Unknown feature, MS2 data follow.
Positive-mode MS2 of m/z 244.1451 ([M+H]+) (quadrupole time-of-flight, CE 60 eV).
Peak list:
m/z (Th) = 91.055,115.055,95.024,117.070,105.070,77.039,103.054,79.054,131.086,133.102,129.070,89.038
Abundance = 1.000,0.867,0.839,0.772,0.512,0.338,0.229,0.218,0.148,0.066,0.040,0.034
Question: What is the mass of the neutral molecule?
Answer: 243.1372
Question: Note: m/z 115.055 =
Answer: C9H7+
Question: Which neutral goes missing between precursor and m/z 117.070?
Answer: C5H9N3O
Question: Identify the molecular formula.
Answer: C14H17N3O
Question: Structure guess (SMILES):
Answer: Cc1cc(C)cc(CCNC(=O)c2cc[nH]n2)c1
